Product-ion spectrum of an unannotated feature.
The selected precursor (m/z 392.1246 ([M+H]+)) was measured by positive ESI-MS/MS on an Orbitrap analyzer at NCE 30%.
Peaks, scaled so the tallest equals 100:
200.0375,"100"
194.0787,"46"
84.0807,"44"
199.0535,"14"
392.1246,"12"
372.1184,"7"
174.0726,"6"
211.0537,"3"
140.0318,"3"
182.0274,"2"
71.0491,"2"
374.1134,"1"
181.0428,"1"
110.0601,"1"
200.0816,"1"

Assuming [M+H]+, what neutral mass results? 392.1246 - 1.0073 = 391.1173 Da.
Elemental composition C16H20F3N3O3S (-1.1 ppm, RDBE 7), picked from 68 formulas within 5 ppm.
Main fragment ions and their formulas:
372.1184 C16H20F2N3O3S+, loss of hydrogen fluoride (FH)
199.0535 C8H11N2O2S+, loss of C8H10F3NO
194.0787 C8H11F3NO+, loss of C8H10N2O2S
174.0726 C8H10F2NO+, loss of C8H11FN2O2S
84.0807 C5H10N+, loss of C11H11F3N2O3S; tetrahydropyridinium (piperidine type)
Annotation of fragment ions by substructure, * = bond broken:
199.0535 *NC(=O)c1csc(C2CCCO2)n1
194.0787 *C1CCN(C(=O)CC(F)(F)F)CC1
84.0807 *C1CCN(*)CC1
Record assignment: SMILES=C1CC(NC(=O)c2csc(C3CCCO3)n2)CCN1C(=O)CC(F)(F)F; formula=C16H20F3N3O3S
